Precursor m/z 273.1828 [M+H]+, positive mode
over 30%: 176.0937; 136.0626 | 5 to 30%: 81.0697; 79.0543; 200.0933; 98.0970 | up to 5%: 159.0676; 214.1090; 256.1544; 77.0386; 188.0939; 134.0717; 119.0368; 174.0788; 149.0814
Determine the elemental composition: C14H20N6
What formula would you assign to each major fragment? 176.0937 C8H10N5+, 136.0626 C5H6N5+, 81.0697 C6H9+
Output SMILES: NCC1CCC(Nc2ncnc3c2ncn3C2CC2)C1
MS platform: Bruker timsTOF Pro 2
Collision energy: 40 eV
Collision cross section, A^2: 166.6
